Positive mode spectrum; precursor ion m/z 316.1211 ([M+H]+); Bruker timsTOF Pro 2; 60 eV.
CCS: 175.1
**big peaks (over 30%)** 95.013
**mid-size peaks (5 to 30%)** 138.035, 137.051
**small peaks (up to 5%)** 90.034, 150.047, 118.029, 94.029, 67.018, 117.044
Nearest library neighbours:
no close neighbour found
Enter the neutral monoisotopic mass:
315.1132
Which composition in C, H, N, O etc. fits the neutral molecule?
C15H14FN5O2
Deduce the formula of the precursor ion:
C15H15FN5O2+
Major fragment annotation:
138.035 C7H5FNO+; 95.013 C5H3O2+
Which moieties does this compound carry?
amide; benzene ring; furan; aryl fluoride
Any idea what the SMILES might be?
CC(C)n1nnnc1-c1ccc(NC(=O)c2ccoc2)cc1F
